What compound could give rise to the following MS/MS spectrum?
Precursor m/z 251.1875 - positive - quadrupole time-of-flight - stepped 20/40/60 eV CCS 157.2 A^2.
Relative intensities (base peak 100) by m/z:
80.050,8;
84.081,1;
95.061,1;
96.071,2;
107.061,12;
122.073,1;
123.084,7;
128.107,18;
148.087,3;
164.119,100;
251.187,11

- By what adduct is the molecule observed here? [M+H]+
- Molecular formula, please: C13H22N4O
- Inferred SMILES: c1(C)cnc(C)c(NC(C)CN2CCOCC2)n1
- Title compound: 3,6-dimethyl-N-[1-(morpholin-4-yl)propan-2-yl]pyrazin-2-amine
